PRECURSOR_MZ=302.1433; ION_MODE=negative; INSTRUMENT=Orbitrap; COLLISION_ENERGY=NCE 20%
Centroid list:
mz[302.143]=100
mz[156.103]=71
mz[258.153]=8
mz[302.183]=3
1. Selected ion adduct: [M-H]-
2. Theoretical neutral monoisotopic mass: 303.1504
3. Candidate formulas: C12H19F2N5O2 (-0.3 ppm), C14H25NO4S (+0.5 ppm), C13H23FN3O2P (-2.0 ppm), C16H27Cl2N (-4.9 ppm), C15H26FNS2 (+5.0 ppm); 12 CHNOPSFCl formulas within 5 ppm
4. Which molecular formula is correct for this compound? C14H25NO4S
5. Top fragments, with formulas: 258.153 C13H24NO2S-; 156.103 C8H14NO2-
6. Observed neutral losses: CO2 (carbon dioxide) to 258.153
7. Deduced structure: C1CCC(CCC(=O)O)CN1S(=O)(=O)CCC1CCC1
